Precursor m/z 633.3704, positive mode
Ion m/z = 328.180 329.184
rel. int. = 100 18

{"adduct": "[2M+Na]+", "formula": "C17H24FN3O", "groups": "amide; pyridine; aryl fluoride", "smiles": "O=C(CC1CCCC1)N1CCCN(c2cccc(F)n2)CC1", "instrument": "Bruker timsTOF Pro 2", "collision_energy": "60 eV", "ccs": "237.8"}
